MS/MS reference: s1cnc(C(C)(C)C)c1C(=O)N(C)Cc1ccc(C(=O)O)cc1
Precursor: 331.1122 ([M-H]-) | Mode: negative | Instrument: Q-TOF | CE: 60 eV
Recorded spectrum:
98.0193	9
113.0425	100
140.0542	12	C7H10NS-
Collision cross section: 192.1
